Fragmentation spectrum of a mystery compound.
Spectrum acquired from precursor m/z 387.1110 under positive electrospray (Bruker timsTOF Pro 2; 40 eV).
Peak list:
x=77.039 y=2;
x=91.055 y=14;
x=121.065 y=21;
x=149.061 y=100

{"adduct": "[M+H]+", "neutral_mass": "386.1024", "precursor_ion": "C16H18F3N4O2S+", "fragments": "149.061 C9H9O2+", "formula": "C16H17F3N4O2S", "rdbe": "9", "groups": "amide, methoxy, benzene ring, piperazine, trifluoromethyl", "smiles": "COc1cc(C(=O)N2CCN(c3nnc(C(F)(F)F)s3)CC2)ccc1C"}
